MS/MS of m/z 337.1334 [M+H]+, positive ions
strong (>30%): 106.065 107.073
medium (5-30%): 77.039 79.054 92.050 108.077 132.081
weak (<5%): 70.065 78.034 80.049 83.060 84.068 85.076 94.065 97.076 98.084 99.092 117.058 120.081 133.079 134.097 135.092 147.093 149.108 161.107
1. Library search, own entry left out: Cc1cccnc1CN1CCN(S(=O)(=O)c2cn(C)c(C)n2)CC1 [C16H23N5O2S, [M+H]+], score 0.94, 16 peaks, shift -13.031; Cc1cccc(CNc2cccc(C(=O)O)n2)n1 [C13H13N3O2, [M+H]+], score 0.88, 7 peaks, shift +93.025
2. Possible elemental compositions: C15H20N4O3S (+1.5 ppm), C12H24N4O3S2 (-8.5 ppm), C12H16N8O4 (-9.9 ppm); 66 CHNOPSFCl formulas within 10 ppm
3. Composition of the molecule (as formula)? C15H20N4O3S
4. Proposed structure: Cc1cccnc1CN1CCN(S(=O)(=O)Cc2ccon2)CC1
5. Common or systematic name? 1-[(3-methylpyridin-2-yl)methyl]-4-[(1,2-oxazol-3-yl)methanesulfonyl]piperazine
6. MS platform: Bruker timsTOF Pro 2
7. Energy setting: 60 eV
8. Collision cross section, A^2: 174.0
